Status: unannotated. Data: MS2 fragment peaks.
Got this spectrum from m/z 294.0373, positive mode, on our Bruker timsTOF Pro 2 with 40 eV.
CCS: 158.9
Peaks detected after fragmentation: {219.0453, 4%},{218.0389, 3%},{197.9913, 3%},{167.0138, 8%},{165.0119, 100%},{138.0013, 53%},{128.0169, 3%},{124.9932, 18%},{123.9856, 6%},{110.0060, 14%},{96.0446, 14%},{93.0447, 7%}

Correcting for [M+H]+, the parent compound comes out at 294.0373 - 1.0073 = 293.0300 Da.
Formula: C12H11N3O2S2, +2.6 ppm, RDBE 9 (one of 58 candidates at 10 ppm).
Annotated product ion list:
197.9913 C7H6N2OS2+, loss of C5H6NO
165.0119 C7H5N2OS+, loss of C5H7NOS
110.0060 C5H4NS+, loss of C7H8N2O2S
96.0446 C5H6NO+, loss of C7H6N2OS2
What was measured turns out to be Cc1cc(CSc2nc3sccc3c(=O)n2C)no1, i.e. C12H11N3O2S2.
